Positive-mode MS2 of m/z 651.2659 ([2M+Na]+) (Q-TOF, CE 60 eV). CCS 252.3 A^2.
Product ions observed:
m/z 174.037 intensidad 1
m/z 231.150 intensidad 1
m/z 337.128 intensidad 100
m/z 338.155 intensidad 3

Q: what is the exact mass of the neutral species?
314.1379
Molecular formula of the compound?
C16H18N4O3
Formula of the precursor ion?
C32H36N8NaO6+
